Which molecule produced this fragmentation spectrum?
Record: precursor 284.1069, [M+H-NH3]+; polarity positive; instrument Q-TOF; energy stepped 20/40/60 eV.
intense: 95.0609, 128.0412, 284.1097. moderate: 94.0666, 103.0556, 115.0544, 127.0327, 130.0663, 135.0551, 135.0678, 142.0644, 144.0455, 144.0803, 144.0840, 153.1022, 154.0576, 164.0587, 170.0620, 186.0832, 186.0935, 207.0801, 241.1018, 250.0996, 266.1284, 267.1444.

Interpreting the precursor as [M+H-NH3]+ gives M = 284.1069 + 16.0193, i.e. 300.1262 Da.
Only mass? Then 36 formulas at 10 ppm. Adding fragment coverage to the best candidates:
C12H20N4O3S +1.9 ppm, 92%
C9H21FN4O4S -1.9 ppm, 75%
C8H19F2N6O2P -4.5 ppm, 86%
C10H17FN8S -6.4 ppm, 89%
The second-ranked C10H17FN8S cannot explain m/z 241.1018, whereas C12H20N4O3S assigns it as C11H17N2O2S+.
best_formula=C12H20N4O3S ppm_error=+1.9 rdbe=5
How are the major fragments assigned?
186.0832 C8H14N2OS+, loss of C4H4NO2
170.0620 C8H12NOS+, loss of C4H6N2O2
154.0576 C7H10N2S+, loss of C5H8NO3
153.1022 C8H13N2O+, loss of C4H5NO2S
135.0678 C8H9NO+, loss of C4H9N2O2S
135.0551 C7H7N2O+, loss of C5H11NO2S
128.0412 C5H8N2S+, loss of C7H10NO3
95.0609 C5H7N2+, loss of C7H11NO3S
94.0666 C6H8N+, loss of C6H10N2O3S
Which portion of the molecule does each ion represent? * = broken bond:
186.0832 *Sc1nc(C)c(C)n1CCOC
153.1022 *c1nc(C)c(C)n1CCOC
128.0412 *Sc1nc(C)c(C)n1*
95.0609 *c1nc(C)c(C)n1*
Result: (2-{[1-(2-methoxyethyl)-4,5-dimethyl-1H-imidazol-2-yl]sulfanyl}propanoyl)urea | C12H20N4O3S | COCCn1c(SC(C)C(=O)NC(N)=O)nc(C)c1C
